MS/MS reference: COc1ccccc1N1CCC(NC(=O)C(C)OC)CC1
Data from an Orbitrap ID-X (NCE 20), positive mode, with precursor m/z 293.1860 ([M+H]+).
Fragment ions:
# Intense [30-100%]
293.186 [C16H25N2O3+]
# Moderate [5-30%]
137.040,170.117 [C9H16NO2+],190.123 [C12H16NO+]
